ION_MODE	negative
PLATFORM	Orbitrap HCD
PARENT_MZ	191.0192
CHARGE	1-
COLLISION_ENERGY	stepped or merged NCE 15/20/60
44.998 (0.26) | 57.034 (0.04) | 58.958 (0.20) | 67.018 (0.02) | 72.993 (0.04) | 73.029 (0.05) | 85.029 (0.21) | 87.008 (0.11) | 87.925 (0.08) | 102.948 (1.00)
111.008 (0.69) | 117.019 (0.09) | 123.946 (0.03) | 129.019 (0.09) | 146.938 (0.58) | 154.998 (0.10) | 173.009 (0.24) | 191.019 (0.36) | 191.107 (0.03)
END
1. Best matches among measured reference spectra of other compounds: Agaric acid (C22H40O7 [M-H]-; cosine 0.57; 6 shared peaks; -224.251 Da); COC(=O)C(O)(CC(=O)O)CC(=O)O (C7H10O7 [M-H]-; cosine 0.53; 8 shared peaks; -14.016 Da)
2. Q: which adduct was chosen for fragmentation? [M-H]-
3. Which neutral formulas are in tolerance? C7H7ClF2N2 (-0.6 ppm), C6H8O7 (-2.7 ppm), C7H9FO3S (+4.3 ppm); 4 CHNOPSFCl formulas within 5 ppm
4. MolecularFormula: C6H8O7
5. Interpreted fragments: 173.009 C6H5O6-; 111.008 C5H3O3-; 44.998 CHO2-
6. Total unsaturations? 3
7. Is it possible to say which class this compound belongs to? Carboxylic acids and derivatives / Tricarboxylic acids and derivatives
8. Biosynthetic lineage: Fatty acids; Fatty Acids and Conjugates
9. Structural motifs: carboxylic acid, alcohol
10. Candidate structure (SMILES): C(O)(C(=O)O)C(CC(=O)O)C(=O)O
11. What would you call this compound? erythro-Isocitric acid
